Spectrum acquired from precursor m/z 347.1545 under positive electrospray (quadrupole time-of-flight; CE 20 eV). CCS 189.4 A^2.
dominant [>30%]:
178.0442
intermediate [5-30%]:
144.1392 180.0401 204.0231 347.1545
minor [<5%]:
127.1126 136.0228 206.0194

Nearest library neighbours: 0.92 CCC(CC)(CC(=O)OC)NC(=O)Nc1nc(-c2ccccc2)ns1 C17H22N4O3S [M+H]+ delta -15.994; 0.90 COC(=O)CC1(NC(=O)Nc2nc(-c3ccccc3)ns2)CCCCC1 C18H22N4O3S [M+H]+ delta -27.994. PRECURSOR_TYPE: [M+H]+. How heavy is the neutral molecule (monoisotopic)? 346.1463. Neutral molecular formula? C17H22N4O2S. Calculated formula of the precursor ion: C17H23N4O2S+. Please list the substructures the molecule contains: urea; benzene ring. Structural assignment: CCC(NC(=O)Nc1nc(-c2ccccc2)ns1)C1CCOCC1.
